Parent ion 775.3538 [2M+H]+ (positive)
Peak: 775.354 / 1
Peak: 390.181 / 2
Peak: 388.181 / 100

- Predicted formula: C19H25N5O2S
- Which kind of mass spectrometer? Bruker timsTOF Pro 2
- Collision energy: 20 eV
- Collision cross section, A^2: 278.8
